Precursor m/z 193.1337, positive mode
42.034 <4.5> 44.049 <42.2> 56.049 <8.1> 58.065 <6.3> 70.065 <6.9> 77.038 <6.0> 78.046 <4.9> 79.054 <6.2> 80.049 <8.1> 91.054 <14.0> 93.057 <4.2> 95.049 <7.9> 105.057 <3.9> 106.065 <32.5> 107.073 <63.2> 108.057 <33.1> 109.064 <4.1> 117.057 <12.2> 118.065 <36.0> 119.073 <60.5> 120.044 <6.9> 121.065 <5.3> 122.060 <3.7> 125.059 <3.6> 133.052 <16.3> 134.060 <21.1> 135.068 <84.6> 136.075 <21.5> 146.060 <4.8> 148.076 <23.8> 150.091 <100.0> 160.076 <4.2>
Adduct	[M+H]+
Candidate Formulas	C11H16N2O (+0.8 ppm)
Formula	C11H16N2O
Precursor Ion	C11H17N2O+
Fragments	150.091 C9H12NO+, 135.068 C8H9NO+, 107.073 C7H9N+
Smiles	COc1cccc(N2CCNCC2)c1
Name	1-(3-Methoxyphenyl)piperazine
Instrument	Orbitrap ID-X
Collision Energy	NCE 60%
